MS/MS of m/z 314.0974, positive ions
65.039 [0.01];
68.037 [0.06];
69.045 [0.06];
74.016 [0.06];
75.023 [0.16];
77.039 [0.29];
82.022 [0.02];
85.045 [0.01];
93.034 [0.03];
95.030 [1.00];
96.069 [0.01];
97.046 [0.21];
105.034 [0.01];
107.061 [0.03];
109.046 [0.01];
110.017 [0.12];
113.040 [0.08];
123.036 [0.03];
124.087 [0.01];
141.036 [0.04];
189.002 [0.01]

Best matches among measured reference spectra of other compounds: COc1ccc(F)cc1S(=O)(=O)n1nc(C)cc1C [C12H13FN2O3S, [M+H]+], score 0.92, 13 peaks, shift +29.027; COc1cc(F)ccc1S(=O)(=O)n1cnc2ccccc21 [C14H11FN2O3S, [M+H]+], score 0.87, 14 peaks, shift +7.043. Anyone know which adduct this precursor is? [M+H]+. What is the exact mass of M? 313.0896. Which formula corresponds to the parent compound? C13H16FN3O3S. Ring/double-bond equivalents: 7. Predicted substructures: methoxy, sulfonamide, benzene ring, imidazole, aryl fluoride. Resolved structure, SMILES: COc1ccc(F)cc1S(=O)(=O)NCCCn1ccnc1. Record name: 5-fluoro-N-[3-(1H-imidazol-1-yl)propyl]-2-methoxybenzene-1-sulfonamide. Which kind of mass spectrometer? Bruker timsTOF Pro 2. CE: 60 eV. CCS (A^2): 167.5.
